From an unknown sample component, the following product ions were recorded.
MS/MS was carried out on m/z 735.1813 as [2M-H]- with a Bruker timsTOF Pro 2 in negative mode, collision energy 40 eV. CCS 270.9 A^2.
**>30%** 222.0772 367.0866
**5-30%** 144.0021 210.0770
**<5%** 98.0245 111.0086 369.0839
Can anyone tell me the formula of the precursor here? C34H35Cl2F2N4O8-
Q: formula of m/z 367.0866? C17H17ClFN2O4-
What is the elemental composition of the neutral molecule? C17H18ClFN2O4
Key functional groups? carboxylic acid, amide, lactam, benzene ring, aryl fluoride, aryl chloride
Assigned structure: O=C(O)CC1CC(NC(=O)C2CC(=O)N(c3ccc(Cl)c(F)c3)C2)C1
